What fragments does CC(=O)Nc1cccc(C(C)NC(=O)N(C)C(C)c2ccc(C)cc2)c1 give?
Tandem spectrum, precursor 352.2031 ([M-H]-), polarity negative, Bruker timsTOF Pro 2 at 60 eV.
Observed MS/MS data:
#m/z;Abund;assignment
92.050;0.12;C6H6N-
118.067;1.00;C8H8N-
133.076;0.08;C8H9N2-
134.061;0.08;C8H8NO-
135.093;0.42;C8H11N2-
160.076;0.49;C10H10NO-
161.070;0.03;C9H9N2O-
